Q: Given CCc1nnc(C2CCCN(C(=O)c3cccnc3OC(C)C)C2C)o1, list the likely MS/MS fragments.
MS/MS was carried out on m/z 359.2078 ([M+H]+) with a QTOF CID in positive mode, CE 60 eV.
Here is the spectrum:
+++ 30-100% at m/z 153.1026 / 122.0241 / 94.0293.
++ 5-30% at m/z 179.1184 / 140.1184.
+ 0-5% at m/z 124.0399 / 98.0603 / 66.0346.
